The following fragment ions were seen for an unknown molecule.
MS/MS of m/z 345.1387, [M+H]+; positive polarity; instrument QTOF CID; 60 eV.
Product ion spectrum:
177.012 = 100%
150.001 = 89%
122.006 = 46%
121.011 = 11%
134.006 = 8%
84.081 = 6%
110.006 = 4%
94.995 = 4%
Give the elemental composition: C17H20N4O2S. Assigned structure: O=C(NC1CCN(C(=O)C2CC2)CC1)c1c[nH]nc1-c1ccsc1.
